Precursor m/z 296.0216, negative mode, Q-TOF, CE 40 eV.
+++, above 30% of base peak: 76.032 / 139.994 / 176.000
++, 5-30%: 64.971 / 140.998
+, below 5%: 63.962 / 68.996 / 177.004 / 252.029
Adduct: [M-H]-
Neutral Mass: 297.0283
Formula: C10H10F3NO4S
Neutral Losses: CO2 (carbon dioxide) to 252.029
Smiles: CN(CC(F)(F)F)S(=O)(=O)c1ccc(C(=O)O)cc1
